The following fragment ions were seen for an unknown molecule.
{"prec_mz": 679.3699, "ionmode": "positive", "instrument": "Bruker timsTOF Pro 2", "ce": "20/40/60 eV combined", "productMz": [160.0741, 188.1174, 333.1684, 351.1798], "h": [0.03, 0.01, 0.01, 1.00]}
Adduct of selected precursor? [2M+Na]+
Molecular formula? C18H24N4O2
Suggested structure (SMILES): O=C(NCc1ccn(C2CCCC2)n1)NC(CO)c1ccccc1
